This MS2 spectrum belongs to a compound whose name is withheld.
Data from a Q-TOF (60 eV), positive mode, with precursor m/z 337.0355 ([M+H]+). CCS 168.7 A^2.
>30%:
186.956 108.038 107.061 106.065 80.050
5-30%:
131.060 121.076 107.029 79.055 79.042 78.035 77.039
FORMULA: C15H14BrFN2O
SMILES: CC(NC(=O)Cc1ccc(F)cc1Br)c1cccnc1
